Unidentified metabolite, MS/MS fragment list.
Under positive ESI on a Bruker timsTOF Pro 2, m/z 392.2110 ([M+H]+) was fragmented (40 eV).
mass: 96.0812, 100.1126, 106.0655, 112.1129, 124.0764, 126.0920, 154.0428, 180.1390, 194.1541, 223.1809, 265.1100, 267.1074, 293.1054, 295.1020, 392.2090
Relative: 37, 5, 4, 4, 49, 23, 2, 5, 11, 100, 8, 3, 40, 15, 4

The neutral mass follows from [M+H]+ as 392.2110 - 1.0073 = 391.2037 Da.
With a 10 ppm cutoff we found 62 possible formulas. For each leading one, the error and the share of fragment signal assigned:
C19H29N5O2S -1.2 ppm, 80%
C21H30ClN3O2 +2.7 ppm, 94%
C20H30N3O3P +3.2 ppm, 94%
C19H26FN5O3 +4.5 ppm, 94%
While C21H30ClN3O2 and C20H30N3O3P explain an equal share of the peaks, the assignment goes to C21H30ClN3O2 (+2.7 ppm, RDBE 8).
Working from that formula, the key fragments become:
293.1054 C15H18ClN2O2+, loss of C6H13N
265.1100 C14H18ClN2O+, loss of C7H13NO
223.1809 C13H23N2O+, loss of C8H8ClNO
194.1541 C12H20NO+, loss of C9H11ClN2O
126.0920 C7H12NO+, loss of C14H19ClN2O
124.0764 C7H10NO+, loss of C14H21ClN2O
96.0812 C6H10N+, loss of C15H21ClN2O2
Substructures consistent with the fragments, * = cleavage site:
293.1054 *C(=O)C1CCN(CC(=O)Nc2ccc(C)c(Cl)c2)CC1
265.1100 *C1CCN(CC(=O)Nc2ccc(C)c(Cl)c2)CC1
223.1809 *CN1CCC(C(=O)N2CCCCCC2)CC1
194.1541 *CCC(CC*)C(=O)N1CCCCCC1
Compound: Cc1ccc(NC(=O)CN2CCC(C(=O)N3CCCCCC3)CC2)cc1Cl; Formula: C21H30ClN3O2
